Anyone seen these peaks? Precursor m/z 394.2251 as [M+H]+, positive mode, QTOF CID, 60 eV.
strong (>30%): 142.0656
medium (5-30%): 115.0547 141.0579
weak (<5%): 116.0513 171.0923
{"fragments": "142.0656 C10H8N+, 141.0579 C10H7N+", "formula": "C22H27N5O2", "smiles": "COCCN1C(=O)CC(CNCc2cccc3cccnc23)C1c1cnn(C)c1"}
